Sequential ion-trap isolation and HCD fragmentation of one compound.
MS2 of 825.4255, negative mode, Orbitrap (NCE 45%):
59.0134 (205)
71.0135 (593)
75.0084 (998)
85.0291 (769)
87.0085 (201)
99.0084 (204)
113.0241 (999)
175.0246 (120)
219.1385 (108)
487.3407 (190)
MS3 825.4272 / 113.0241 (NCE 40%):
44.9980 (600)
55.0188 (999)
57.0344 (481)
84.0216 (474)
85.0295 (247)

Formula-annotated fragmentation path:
C42H65O16-, minus C37H60O13 gives C5H5O3-
So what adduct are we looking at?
[M-H]-
Give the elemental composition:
C42H66O16
Please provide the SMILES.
OCC1(CO)C(OC2OC(C(=O)O)C(O)C(O)C2O)CCC2(C)C1CCC1(C)C2CC=C2C3CC(C)(C)CCC3(C(=O)OC3OC(CO)C(O)C(O)C3O)CCC21C
